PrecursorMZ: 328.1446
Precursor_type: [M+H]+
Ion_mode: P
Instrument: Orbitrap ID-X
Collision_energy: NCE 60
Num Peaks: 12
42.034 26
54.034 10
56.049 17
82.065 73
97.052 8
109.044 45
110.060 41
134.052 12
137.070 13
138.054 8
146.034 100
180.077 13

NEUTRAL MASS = 327.1383
PRECURSOR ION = C18H19FN3O2+
FRAGMENTS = 180.077 C8H10N3O2+; 146.034 C7H4N3O+; 134.052 C9H7F+; 110.060 C6H8NO+; 109.044 C7H6F+; 82.065 C5H8N+; 56.049 C3H6N+; 54.034 C3H4N+
DIAGNOSTIC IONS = 109.044 = fluorobenzyl
FORMULA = C18H18FN3O2
RDBE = 11
GROUPS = benzene ring; aryl fluoride
SMILES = CCc1nc(C)c(-c2nc(C3(c4cc(F)ccc4C)CC3)no2)o1
